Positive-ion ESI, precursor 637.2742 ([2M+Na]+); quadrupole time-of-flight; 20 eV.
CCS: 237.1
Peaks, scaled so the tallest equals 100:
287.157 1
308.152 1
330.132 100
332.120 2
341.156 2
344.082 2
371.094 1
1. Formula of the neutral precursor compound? C16H21NO5
2. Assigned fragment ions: 330.132 C16H21NNaO5+
